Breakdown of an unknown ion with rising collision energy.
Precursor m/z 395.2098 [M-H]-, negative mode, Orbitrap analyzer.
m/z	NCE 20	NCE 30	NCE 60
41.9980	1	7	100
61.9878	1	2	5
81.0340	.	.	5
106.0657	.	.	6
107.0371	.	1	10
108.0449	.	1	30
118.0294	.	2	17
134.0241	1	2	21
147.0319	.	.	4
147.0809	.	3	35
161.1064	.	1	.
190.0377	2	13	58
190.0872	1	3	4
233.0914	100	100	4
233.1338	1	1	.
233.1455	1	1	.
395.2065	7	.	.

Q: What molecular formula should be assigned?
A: C22H28N4O3
Q: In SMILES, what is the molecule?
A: c1ccc(N2CCN(C(=O)NC(C(=O)Nc3ccc(O)cc3)C(C)C)CC2)cc1
